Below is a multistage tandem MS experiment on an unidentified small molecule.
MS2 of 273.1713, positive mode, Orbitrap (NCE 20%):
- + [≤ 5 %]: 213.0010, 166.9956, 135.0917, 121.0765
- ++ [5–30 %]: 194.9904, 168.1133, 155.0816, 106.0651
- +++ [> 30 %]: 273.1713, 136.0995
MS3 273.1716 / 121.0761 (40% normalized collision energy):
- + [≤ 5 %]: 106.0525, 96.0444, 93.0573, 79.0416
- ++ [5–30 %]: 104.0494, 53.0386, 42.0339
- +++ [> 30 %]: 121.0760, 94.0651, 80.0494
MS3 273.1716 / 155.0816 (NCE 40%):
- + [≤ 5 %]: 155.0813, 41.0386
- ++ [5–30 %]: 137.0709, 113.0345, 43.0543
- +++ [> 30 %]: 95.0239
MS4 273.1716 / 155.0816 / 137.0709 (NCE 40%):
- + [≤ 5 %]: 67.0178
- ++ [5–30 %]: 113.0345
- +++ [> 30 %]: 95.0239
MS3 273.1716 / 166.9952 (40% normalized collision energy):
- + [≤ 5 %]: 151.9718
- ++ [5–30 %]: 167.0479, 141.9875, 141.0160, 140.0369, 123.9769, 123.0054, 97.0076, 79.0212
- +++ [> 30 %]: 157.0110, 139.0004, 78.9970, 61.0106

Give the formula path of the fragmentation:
C15H21N4O+, minus C8H12N2O gives C7H9N2+
{"adduct": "[M+H]+", "formula": "C15H20N4O", "smiles": "CC(C)n1ccc(C(=O)N(C)C(C)c2ccncc2)n1", "name": "N-methyl-1-(propan-2-yl)-N-[1-(pyridin-4-yl)ethyl]-1H-pyrazole-3-carboxamide"}
